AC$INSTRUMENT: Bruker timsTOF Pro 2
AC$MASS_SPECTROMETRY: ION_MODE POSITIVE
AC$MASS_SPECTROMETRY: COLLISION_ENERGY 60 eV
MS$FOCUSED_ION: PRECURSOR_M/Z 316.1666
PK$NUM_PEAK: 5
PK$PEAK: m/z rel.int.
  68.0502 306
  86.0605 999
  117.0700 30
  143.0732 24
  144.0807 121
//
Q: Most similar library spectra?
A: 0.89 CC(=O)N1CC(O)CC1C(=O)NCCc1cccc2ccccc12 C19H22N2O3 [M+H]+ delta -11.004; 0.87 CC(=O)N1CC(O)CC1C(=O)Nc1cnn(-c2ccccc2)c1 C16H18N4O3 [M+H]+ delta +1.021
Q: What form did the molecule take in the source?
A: [M+H]+
Q: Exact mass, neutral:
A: 315.1583
Q: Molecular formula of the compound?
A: C17H21N3O3
Q: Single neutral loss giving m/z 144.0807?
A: C7H12N2O3
Q: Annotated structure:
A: CC(=O)N1CC(O)CC1C(=O)NCCc1cccc2[nH]ccc12
